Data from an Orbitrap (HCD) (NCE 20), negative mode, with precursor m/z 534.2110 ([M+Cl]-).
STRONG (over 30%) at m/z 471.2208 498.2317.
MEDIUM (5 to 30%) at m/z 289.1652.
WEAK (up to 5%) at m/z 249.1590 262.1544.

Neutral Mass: 499.2406
Precursor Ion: C23H32ClF3N5O4-
Fragments: 498.2317 C23H31F3N5O4-; 471.2208 C22H30F3N4O4-; 249.1590 C12H20F3N2-
Neutral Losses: ClH (hydrogen chloride) to 498.2317
Formula: C23H32F3N5O4
Rdbe: 9
Groups: amide; lactam; nitrile; piperidine; pyrrolidine; trifluoromethyl
Name: Nirmatrelvir
Smiles: CC(C)(C)C(NC(=O)C(F)(F)F)C(=O)N1CC2C(C1C(=O)NC(C#N)CC1CCNC1=O)C2(C)C
